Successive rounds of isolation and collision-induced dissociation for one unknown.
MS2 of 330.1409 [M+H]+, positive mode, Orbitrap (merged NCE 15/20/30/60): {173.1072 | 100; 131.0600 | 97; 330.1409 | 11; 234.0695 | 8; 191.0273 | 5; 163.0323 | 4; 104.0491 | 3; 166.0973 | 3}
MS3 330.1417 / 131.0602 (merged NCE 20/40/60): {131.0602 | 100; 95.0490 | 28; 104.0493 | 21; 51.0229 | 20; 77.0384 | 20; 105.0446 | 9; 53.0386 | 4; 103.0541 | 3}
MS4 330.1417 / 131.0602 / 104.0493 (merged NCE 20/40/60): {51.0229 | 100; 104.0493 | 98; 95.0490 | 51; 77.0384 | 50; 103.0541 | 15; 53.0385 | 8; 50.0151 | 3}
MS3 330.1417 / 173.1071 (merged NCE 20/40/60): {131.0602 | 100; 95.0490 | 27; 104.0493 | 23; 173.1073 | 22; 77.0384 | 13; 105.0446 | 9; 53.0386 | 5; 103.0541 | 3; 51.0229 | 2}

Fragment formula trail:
C18H18F2N3O+, minus C10H11F2NO gives C8H7N2+, minus CHN gives C7H6N+
C18H18F2N3O+, minus C7H5F2NO gives C11H13N2+
Top-ranked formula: C18H17F2N3O
Which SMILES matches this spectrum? CC(C)n1nc(CNC(=O)c2ccc(F)c(F)c2)c2ccccc21
Compound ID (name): 3,4-DIFLUORO-N-{[1-(PROPAN-2-YL)-1H-INDAZOL-3-YL]METHYL}BENZAMIDE
